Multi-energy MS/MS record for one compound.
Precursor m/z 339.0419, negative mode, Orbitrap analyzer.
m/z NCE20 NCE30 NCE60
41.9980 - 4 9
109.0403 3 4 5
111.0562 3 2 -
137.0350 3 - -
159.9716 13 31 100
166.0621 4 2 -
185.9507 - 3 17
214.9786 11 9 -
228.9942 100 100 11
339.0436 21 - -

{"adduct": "[M-H]-", "fragments": "228.9942 C9H7Cl2N2O-; 214.9786 C8H5Cl2N2O-", "formula": "C14H14Cl2N4O2", "smiles": "Cc1noc(C2CN(CC(=O)Nc3ccc(Cl)c(Cl)c3)C2)n1"}
